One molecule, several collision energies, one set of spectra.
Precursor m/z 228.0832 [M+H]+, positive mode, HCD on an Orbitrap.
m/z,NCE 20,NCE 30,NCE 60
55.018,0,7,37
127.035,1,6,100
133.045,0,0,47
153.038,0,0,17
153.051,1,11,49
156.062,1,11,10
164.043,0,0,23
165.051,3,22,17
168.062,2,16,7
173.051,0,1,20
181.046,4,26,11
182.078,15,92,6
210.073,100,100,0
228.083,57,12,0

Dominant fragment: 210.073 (C11H10F2NO+) at low energy, 127.035 (C7H5F2+) at high energy.
Q: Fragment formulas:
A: 210.073 C11H10F2NO+; 182.078 C10H10F2N+; 181.046 C10H7F2O+; 168.062 C9H8F2N+; 165.051 C10H7F2+; 164.043 C10H6F2+; 156.062 C8H8F2N+; 153.051 C9H7F2+
Q: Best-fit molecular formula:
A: C11H11F2NO2
Q: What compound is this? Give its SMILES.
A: O=C(O)C1CNCC1c1ccc(F)cc1F
Q: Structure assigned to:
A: (3S,4R)-4-(2,4-DIFLUOROPHENYL)PYRROLIDINE-3-CARBOXYLIC ACID
